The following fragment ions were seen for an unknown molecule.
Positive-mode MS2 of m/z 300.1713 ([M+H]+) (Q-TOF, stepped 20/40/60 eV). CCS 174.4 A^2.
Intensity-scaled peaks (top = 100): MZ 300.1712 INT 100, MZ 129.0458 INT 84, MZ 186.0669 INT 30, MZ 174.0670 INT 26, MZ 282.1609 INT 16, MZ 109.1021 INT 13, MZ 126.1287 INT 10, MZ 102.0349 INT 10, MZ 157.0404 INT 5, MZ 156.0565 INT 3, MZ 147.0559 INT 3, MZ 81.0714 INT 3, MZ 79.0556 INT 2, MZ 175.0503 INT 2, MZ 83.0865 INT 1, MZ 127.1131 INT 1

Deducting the [M+H]+ adduct from the precursor gives 300.1713 - 1.0073 = 299.1640 Da.
The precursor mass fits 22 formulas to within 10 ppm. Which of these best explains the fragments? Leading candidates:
C17H21N3O2 +2.2 ppm, 100%
C9H25N5O4S +4.3 ppm, 45%
C12H21F4N3O +6.5 ppm, 38%
C10H18FN9O +7.3 ppm, 29%
The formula C17H21N3O2 best accounts for the observed fragments, at +2.2 ppm and RDBE 9.
Subformula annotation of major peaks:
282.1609 C17H20N3O+, loss of water (H2O)
186.0669 C10H8N3O+, loss of C7H14O
174.0670 C9H8N3O+, loss of C8H14O
157.0404 C9H5N2O+, loss of C8H17NO
129.0458 C8H5N2+, loss of C9H17NO2
126.1287 C8H16N+, loss of C9H6N2O2
109.1021 C8H13+, loss of C9H9N3O2
The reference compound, c1cc(C(=O)NCC2CCOC(C)(C)C2)nc2ncccc12, has the formula C17H21N3O2.
Can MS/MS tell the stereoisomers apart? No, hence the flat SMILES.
